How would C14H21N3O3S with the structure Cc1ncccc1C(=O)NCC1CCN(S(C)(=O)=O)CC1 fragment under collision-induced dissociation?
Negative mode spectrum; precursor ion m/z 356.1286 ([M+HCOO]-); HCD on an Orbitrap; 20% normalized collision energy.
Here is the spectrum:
44.998   46% / 174.059   3% "C7H12NO2S-" / 310.122   100% "C14H20N3O3S-"
